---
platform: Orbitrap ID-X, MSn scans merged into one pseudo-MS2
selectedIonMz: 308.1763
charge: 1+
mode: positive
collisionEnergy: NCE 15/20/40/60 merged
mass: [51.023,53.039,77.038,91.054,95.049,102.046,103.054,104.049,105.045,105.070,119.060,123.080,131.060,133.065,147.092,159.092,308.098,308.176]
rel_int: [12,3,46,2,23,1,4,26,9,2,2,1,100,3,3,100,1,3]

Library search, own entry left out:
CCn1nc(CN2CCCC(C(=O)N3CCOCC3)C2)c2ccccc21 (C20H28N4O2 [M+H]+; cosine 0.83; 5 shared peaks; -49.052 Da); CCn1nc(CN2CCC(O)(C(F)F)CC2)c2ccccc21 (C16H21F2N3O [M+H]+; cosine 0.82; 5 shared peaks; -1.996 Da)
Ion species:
[M+H]+
Provide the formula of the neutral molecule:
C19H21N3O
Can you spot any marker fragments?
77.038 = phenyl
What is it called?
N-[(1-ethyl-1H-indazol-3-yl)methyl]-3,5-dimethylbenzamide
Give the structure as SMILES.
CCn1nc(CNC(=O)c2cc(C)cc(C)c2)c2ccccc21
